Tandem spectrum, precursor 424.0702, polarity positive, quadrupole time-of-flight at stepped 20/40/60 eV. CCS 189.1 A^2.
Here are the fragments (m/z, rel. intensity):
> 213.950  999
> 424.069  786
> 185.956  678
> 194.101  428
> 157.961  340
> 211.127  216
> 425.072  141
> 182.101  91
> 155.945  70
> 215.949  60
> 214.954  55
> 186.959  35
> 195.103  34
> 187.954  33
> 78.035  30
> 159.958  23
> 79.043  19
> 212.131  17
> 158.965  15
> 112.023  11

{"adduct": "[M+H]+", "formula": "C18H22BrN3O2S", "groups": "amide; pyridine; thiazole; aryl bromide", "smiles": "O=C(Cn1cc(Br)ccc1=O)NCCc1nc(C2CCCCC2)cs1", "name": "2-(5-bromo-2-oxo-1,2-dihydropyridin-1-yl)-N-[2-(4-cyclohexyl-1,3-thiazol-2-yl)ethyl]acetamide"}
